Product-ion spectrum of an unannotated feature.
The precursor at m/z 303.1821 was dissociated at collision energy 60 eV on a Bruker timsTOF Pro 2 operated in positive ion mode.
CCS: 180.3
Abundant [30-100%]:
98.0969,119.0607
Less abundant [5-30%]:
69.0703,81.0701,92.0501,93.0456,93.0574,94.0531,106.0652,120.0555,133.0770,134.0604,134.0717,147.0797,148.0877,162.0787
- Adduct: [M+H]+
- Based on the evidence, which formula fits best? C16H22N4O2
- Propose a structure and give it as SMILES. Cc1ccc(-c2n[nH]c(NC(=O)CN3CC(C)(C)C3)c2C)o1
